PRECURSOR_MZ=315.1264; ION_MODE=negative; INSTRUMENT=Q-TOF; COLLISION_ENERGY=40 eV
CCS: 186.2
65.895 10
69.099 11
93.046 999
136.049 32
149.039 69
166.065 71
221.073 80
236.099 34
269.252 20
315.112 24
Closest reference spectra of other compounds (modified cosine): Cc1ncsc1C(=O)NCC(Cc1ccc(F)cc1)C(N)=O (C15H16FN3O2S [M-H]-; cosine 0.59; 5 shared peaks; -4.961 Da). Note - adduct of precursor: [M-H]-. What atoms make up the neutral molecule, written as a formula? C16H17FN4O2. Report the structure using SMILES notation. NC(=O)C(CNC(=O)Nc1ccncc1)Cc1ccc(F)cc1.
